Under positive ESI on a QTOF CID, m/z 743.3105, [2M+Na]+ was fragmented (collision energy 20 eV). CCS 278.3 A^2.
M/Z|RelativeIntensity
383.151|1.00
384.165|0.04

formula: C18H24N4O2S
fragments: 383.151 C18H24N4NaO2S+
